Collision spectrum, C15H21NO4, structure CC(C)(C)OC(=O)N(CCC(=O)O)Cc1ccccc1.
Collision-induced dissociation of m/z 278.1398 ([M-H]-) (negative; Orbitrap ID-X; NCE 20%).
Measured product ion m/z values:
41.9980 11
57.9929 4
102.0344 6
104.0501 54
118.0297 2
132.0449 60
160.0762 14
161.0607 2
178.0869 18
204.0661 15
206.1181 4
278.1397 100
